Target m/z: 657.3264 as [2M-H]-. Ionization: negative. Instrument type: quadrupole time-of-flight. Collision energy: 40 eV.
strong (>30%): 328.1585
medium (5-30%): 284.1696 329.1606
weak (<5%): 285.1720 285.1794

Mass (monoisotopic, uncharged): 329.1661. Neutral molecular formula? C16H27NO4S. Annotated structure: C1CC2N(S(=O)(=O)CC3(C)CCCCC3)CCC2(C(=O)O)C1.
